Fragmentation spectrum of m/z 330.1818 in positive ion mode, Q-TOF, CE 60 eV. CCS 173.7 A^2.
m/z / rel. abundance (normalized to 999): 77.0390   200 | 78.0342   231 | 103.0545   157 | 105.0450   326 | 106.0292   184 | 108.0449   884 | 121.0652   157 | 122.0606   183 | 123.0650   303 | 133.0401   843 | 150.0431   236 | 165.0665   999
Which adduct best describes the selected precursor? [M+H]+
Deduce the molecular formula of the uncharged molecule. C18H23N3O3
Annotated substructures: methoxy, urea, benzene ring, pyridine
Structure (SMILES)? CCOc1cccc(C(C)NC(=O)NCc2ccc(OC)nc2)c1
Name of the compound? 3-[1-(3-ethoxyphenyl)ethyl]-1-[(6-methoxypyridin-3-yl)methyl]urea
